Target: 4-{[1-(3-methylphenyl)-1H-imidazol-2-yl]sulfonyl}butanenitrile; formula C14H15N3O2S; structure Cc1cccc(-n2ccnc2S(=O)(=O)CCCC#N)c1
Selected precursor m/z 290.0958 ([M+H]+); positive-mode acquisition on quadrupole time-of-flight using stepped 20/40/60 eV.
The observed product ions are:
290.0963 (100) | 205.0439 (22) | 159.0925 (21) | 146.0610 (20) | 118.0658 (14) | 177.0489 (11) | 130.0660 (9)
CCS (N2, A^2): 158.4
